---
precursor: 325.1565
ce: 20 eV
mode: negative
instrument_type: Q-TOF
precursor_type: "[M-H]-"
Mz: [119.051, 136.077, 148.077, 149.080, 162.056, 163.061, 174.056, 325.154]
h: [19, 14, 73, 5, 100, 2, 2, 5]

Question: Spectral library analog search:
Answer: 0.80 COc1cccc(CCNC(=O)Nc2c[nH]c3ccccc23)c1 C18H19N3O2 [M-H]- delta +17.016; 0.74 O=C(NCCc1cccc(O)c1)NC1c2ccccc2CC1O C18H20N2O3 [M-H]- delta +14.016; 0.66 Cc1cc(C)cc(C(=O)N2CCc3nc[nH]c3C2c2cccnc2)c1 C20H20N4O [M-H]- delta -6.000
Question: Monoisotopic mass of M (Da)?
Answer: 326.1630
Question: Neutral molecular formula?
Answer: C19H22N2O3
Question: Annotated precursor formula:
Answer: C19H21N2O3-
Question: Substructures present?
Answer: phenol, methoxy, urea, benzene ring
Question: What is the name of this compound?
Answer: 1-[2-(3-hydroxyphenyl)ethyl]-3-[2-(2-methoxyphenyl)cyclopropyl]urea
Question: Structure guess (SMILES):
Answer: COc1ccccc1C1CC1NC(=O)NCCc1cccc(O)c1
